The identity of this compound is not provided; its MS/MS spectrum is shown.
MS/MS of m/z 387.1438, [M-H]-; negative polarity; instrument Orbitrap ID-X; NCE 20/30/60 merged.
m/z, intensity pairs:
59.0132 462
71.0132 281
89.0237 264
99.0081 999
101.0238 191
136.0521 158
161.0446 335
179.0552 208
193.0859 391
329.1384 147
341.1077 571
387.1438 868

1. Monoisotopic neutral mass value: 388.1522
2. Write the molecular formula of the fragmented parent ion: C21H23O7-
3. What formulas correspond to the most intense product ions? 329.1384 C19H21O5-; 193.0859 C11H13O3-; 136.0521 C8H8O2-; 101.0238 C4H5O3-; 99.0081 C4H3O3-; 89.0237 C3H5O3-; 71.0132 C3H3O2-; 59.0132 C2H3O2-
4. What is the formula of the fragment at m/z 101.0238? C4H5O3-
5. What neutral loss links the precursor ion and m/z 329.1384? C2H2O2
6. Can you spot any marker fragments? 59.0132 = acetate or sugar cross-ring ion
7. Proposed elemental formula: C21H24O7
8. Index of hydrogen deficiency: 10
9. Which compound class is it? Lignans, neolignans and related compounds / Furanoid lignans
10. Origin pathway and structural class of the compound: Shikimates and Phenylpropanoids / Lignans / Dibenzylbutyrolactone lignans
11. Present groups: lactone, phenol, alcohol, methoxy, benzene ring
12. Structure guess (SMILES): C1(=O)OCC(Cc2ccc(OC)c(OC)c2)C1(O)Cc1ccc(O)c(OC)c1
13. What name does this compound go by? Trachelogenin
